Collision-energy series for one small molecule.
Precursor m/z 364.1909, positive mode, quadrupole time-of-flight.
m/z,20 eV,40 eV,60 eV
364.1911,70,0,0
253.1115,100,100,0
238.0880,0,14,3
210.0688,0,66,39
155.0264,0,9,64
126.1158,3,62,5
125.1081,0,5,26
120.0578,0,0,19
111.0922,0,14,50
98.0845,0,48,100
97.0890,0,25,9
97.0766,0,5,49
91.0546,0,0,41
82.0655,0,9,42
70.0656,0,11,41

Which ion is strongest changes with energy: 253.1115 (C13H18ClN2O+) at the low end, 98.0845 (C5H10N2+) at the high end.
ADDUCT	[M+H]+
FRAGMENTS	253.1115 C13H18ClN2O+; 210.0688 C11H13ClNO+; 155.0264 C8H8ClO+; 126.1158 C7H14N2+; 125.1081 C7H13N2+; 111.0922 C6H11N2+; 98.0845 C5H10N2+; 97.0890 C6H11N+
FORMULA	C18H26ClN5O
NAME	1-[2-(2-chlorophenoxy)ethyl]-4-[(4-ethyl-5-methyl-4H-1,2,4-triazol-3-yl)methyl]piperazine
SMILES	CCn1c(C)nnc1CN1CCN(CCOc2ccccc2Cl)CC1
